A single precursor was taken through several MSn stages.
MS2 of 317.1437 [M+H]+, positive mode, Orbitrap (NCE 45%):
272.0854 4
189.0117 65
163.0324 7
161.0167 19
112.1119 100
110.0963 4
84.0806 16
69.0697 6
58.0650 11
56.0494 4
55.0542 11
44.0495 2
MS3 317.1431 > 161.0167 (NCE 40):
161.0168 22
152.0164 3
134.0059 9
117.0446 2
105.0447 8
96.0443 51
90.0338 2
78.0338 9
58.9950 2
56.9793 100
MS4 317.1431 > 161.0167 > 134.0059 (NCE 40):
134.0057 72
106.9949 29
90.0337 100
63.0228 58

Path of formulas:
C16H21N4OS+ -(C8H16N2O)-> C8H5N2S+ -(CHN)-> C7H4NS+
- What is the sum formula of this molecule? C16H20N4OS
- Candidate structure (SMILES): CCN1CCC(NC(=O)c2cnc(-c3ccccn3)s2)CC1
